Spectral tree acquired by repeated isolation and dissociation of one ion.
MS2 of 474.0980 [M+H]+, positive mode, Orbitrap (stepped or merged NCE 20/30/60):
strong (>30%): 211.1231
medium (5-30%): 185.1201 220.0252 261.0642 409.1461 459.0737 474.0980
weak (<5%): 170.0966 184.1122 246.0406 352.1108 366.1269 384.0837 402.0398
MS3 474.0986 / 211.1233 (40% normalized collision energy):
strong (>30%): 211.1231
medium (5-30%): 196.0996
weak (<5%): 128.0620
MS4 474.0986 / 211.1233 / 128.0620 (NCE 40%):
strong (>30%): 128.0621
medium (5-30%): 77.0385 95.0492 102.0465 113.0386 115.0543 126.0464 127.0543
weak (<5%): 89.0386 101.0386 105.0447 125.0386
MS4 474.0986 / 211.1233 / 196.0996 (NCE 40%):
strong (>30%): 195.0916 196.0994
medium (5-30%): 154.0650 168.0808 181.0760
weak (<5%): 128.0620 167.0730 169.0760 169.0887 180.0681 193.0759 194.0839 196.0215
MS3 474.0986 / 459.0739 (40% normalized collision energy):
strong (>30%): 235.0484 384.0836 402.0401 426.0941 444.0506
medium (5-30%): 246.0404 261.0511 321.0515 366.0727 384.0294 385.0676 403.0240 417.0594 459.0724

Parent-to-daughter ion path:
C22H24N3O3S3+, minus CH3 gives C21H21N3O3S3+
{"formula": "C22H23N3O3S3", "class": "Benzene and substituted derivatives / Benzenesulfonamides", "smiles": "CC(=O)NS(=O)(=O)c1ccc(N=c2ssc3c2-c2cc(C)ccc2N(C)C3(C)C)cc1"}
